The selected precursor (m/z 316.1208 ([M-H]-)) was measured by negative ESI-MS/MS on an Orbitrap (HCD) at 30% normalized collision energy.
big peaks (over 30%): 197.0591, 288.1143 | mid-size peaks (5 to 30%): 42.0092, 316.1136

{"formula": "C18H15N5O", "smiles": "Cc1ccc(-c2oncc2-c2nnnn2-c2ccc(C)cc2)cc1", "name": "1-(4-methylphenyl)-5-[5-(4-methylphenyl)-4-isoxazolyl]-1H-tetraazole"}
